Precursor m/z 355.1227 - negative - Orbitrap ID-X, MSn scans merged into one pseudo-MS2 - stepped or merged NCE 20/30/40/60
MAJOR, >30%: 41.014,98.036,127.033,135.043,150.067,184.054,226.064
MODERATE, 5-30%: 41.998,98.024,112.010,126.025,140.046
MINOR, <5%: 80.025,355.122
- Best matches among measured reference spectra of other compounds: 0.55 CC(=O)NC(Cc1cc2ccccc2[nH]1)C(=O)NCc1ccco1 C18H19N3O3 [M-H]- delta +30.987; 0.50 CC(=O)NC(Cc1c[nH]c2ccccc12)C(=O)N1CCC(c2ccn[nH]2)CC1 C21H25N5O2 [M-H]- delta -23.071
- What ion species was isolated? [M-H]-
- Formula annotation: C18H20N4O2S
- Translate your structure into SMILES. CC(=O)NC(Cc1c[nH]c2ccccc12)C(=O)Nc1nc(C)c(C)s1
